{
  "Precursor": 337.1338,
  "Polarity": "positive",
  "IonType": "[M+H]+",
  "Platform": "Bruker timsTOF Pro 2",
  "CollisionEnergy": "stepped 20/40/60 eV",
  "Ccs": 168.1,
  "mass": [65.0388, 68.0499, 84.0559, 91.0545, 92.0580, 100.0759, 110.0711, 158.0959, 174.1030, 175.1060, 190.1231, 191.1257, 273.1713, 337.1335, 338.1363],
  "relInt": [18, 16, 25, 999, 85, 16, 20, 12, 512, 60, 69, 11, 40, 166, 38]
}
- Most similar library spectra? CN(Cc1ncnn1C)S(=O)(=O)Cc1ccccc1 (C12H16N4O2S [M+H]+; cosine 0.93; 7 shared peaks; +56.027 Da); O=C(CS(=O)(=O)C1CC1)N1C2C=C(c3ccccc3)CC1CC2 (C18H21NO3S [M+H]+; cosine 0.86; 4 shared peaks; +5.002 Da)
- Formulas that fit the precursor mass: C10H23F3N4OS2 (0.0 ppm), C15H20N4O3S (+2.7 ppm), C12H24ClF3N2OS (+4.5 ppm), C11H24F3N2O2PS (+5.1 ppm); 65 CHNOPSFCl formulas within 10 ppm
- What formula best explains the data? C15H20N4O3S
- Name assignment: 3-[(2S,4R)-4-methoxy-1-phenylmethanesulfonylpyrrolidin-2-yl]-4-methyl-4H-1,2,4-triazole
- Identify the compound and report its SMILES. n1cn(C)c(C2CC(OC)CN2S(=O)(=O)Cc2ccccc2)n1
